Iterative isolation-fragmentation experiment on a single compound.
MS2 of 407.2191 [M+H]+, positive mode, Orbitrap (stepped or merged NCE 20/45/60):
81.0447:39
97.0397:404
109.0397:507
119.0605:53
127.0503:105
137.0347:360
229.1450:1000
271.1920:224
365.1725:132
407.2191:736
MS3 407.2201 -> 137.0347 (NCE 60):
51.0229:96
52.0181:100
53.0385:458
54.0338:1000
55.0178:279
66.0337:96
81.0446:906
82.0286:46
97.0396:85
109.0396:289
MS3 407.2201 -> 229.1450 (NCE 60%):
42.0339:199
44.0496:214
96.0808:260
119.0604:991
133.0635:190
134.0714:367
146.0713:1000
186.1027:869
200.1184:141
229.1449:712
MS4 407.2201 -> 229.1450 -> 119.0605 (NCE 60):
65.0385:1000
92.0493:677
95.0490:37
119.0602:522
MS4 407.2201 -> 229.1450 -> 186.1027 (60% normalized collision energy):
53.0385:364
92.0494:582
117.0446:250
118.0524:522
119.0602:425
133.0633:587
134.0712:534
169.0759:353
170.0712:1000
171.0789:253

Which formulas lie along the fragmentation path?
C22H27N6O2+ -(C16H22N4)-> C6H5N2O2+
C22H27N6O2+ -(C9H10N2O2)-> C13H17N4+ -(C6H10N2)-> C7H7N2+
C22H27N6O2+ -(C9H10N2O2)-> C13H17N4+ -(C2H5N)-> C11H12N3+
Question: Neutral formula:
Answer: C22H26N6O2
Question: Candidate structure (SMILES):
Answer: c1ccnn(CC(=O)N2CC3CN(c4nc5ccccc5n4C(C)C)CC3C2)c1=O
